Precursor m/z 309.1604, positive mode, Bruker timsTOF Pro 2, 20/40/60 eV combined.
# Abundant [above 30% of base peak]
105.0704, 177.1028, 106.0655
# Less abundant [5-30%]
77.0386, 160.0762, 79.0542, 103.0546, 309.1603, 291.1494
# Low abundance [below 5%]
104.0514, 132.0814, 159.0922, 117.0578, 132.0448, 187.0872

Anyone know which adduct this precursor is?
[M+H]+
What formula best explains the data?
C19H20N2O2
Give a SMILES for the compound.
CC(C(=O)NC1CCN(c2ccccc2)C1=O)c1ccccc1
